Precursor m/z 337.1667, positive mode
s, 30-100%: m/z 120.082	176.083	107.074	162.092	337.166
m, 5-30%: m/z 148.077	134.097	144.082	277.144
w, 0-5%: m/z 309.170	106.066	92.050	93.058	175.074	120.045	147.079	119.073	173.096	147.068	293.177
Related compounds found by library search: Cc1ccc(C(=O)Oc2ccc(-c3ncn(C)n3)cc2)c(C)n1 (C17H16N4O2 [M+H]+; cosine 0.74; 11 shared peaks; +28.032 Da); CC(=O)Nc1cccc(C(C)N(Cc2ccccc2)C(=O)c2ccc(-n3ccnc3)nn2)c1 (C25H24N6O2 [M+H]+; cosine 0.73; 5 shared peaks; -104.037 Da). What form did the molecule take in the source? [M+H]+. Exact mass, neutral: 336.1586. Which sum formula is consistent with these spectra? C19H20N4O2. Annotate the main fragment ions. 176.083 C9H10N3O+; 162.092 C10H12NO+; 148.077 C9H10NO+; 134.097 C9H12N+; 120.082 C8H10N+. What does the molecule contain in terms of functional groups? ester; benzene ring; pyridine. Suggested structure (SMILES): Cc1ccc(C(=O)Oc2ccc(-c3ncn(C)n3)cc2)c(C(C)C)n1. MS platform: Bruker timsTOF Pro 2. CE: 40 eV. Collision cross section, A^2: 192.2.
